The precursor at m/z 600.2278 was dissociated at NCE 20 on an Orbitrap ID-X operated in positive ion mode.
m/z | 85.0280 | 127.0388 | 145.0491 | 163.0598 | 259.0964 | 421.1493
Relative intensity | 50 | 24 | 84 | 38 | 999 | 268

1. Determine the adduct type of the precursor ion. [M+NH4]+
2. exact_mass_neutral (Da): 582.1949
3. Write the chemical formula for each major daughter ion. 421.1493 C21H25O9+; 259.0964 C15H15O4+; 163.0598 C6H11O5+; 145.0491 C6H9O4+; 85.0280 C4H5O2+
4. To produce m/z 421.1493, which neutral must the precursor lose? C6H13NO5
5. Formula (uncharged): C27H34O14
6. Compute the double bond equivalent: 11
7. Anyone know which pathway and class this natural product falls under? Shikimates and Phenylpropanoids > Stilbenoids
8. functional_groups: phenol, alcohol, methoxy, glycoside, benzene ring
9. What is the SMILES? COc1cc(C=Cc2cc(O)cc(OC3OC(CO)C(O)C(O)C3O)c2)ccc1OC1OC(CO)C(O)C(O)C1O
10. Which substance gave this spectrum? Gnetifolin K
11. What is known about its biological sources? Gnetum gnemon
